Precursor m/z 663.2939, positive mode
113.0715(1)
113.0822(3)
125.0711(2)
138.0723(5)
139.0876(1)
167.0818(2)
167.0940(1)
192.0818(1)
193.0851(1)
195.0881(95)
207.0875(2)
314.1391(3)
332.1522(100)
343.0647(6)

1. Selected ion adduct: [2M+H]+
2. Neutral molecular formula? C16H18FN5O2
3. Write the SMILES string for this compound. c1(C)c(NC(=O)C2CC(=O)N(c3ccc(F)c(C)c3)C2)nnn1C
4. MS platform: Bruker timsTOF Pro 2
5. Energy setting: 40 eV
6. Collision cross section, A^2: 237.3
